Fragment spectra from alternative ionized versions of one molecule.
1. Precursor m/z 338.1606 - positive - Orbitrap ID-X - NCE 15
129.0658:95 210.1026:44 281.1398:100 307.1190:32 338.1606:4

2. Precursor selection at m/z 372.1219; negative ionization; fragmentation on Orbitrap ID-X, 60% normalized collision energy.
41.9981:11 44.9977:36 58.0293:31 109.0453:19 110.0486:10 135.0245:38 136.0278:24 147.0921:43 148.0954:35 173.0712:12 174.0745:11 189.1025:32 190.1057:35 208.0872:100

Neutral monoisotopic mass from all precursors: 337.1533 from 338.1606 as [M+H]+, 337.1525 from 372.1219 as [M+Cl]-.
Question: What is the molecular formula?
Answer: C18H19N5O2
Question: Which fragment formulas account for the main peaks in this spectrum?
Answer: from the [M+H]+ precursor, 307.1190 C17H15N4O2+, 281.1398 C16H17N4O+, 210.1026 C13H12N3+, 129.0658 C5H9N2O2+
Question: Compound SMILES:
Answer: n1cc2ccccc2n1-c1ccc(NC(=O)CCNC(=O)NC)cc1
Question: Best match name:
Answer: N-[4-(1H-indazol-1-yl)phenyl]-3-[(methylcarbamoyl)amino]propanamide
